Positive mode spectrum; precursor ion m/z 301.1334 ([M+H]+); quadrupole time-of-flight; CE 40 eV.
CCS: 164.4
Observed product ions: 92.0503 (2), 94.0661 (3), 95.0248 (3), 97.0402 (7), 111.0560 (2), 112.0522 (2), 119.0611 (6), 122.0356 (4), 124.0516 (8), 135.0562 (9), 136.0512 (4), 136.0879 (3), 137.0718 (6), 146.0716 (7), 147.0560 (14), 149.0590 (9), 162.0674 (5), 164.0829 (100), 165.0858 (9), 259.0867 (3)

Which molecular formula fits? C12H20N4O3S
Report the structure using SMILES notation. CNS(=O)(=O)C1CCN(c2nccnc2OC(C)C)C1
